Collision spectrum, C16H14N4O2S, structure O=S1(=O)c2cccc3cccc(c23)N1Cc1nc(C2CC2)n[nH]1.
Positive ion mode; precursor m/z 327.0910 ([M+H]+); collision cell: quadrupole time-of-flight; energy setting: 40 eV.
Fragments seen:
peak  M/Z  Abundance
1  122.072  1000
2  123.079  541
3  68.050  355
4  154.066  206
5  196.088  135
6  167.068  72
7  110.072  69
8  263.128  49
9  179.061  48
10  169.075  37
11  142.065  34
12  327.092  32
CCS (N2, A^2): 172.7
